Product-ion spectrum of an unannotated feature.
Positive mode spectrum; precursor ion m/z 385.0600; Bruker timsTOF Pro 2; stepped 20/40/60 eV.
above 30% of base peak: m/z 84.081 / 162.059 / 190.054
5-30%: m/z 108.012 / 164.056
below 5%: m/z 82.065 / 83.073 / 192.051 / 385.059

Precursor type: [M+H]+. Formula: C14H16ClF3N2O3S. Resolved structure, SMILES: CS(=O)(=O)N1CCCC(C(=O)Nc2ccc(Cl)c(C(F)(F)F)c2)C1. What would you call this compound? N-[4-chloro-3-(trifluoromethyl)phenyl]-1-methanesulfonylpiperidine-3-carboxamide.
